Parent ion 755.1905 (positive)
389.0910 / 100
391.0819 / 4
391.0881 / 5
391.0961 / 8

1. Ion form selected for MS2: [2M+Na]+
2. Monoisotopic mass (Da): 366.1014
3. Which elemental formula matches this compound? C17H20Cl2N4O
4. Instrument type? Bruker timsTOF Pro 2
5. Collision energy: 40 eV
6. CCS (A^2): 266.5
